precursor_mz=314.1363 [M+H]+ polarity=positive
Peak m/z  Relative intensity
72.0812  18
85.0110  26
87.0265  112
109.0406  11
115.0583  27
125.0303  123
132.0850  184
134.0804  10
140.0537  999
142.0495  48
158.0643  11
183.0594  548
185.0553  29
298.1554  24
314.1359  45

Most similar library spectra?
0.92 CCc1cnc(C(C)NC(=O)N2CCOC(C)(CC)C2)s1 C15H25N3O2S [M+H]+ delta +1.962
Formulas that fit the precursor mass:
C12H24ClNO6 (-0.6 ppm), C14H23N3OS2 (+2.5 ppm), C11H19ClF3N5 (+2.9 ppm), C8H17F2N7O4 (-6.3 ppm), C11H19N7O2S (-9.8 ppm); 37 CHNOPSFCl formulas within 10 ppm
Give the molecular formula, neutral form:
C14H23N3OS2
Fragment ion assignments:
183.0594 C8H11N2OS+, 140.0537 C7H10NS+, 132.0850 C6H14NS+, 125.0303 C6H7NS+, 87.0265 C4H7S+
Degree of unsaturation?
5
Please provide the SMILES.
CCc1cnc(C(C)NC(=O)N2CCSC(C)(C)C2)s1
Which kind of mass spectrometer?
Bruker timsTOF Pro 2
Which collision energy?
20/40/60 eV combined
CCS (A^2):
175.2
